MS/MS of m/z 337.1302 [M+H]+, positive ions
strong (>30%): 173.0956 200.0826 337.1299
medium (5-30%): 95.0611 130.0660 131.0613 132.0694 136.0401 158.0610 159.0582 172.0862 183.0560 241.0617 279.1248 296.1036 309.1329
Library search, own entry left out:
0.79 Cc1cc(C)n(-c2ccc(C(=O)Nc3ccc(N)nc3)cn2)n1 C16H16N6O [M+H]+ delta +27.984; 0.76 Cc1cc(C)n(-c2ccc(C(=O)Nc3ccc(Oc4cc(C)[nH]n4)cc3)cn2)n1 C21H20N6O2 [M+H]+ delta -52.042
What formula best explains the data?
C18H16N4O3
The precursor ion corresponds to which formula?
C18H17N4O3+
Determine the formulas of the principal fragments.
241.0617 C13H9N2O3+; 200.0826 C11H10N3O+; 172.0862 C10H10N3+; 136.0401 C7H6NO2+; 95.0611 C5H7N2+
Single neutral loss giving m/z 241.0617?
C5H8N2
Rings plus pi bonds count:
13
Any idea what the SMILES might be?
Cc1cc(C)n(-c2ccc(C(=O)Nc3ccc4c(c3)OCO4)cn2)n1
Instrument:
Bruker timsTOF Pro 2
Collision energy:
40 eV
CCS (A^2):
185.4
